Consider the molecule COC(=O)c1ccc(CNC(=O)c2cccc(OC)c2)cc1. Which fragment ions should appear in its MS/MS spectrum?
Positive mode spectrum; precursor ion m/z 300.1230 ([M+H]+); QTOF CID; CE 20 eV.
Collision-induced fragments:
Big peaks, 30-100%	300.1235 [C17H18NO4+]; 149.0602 [C9H9O2+]
Mid-size peaks, 5-30%	268.0971 [C16H14NO3+]; 135.0444 [C8H7O2+]; 121.0651 [C8H9O+]
CCS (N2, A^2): 177.2
